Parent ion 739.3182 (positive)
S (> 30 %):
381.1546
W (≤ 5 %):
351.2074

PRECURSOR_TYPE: [2M+Na]+
Which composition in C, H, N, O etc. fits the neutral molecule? C18H22N4O4
Instrument: Bruker timsTOF Pro 2
Collision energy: 20 eV
CCS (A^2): 285.9
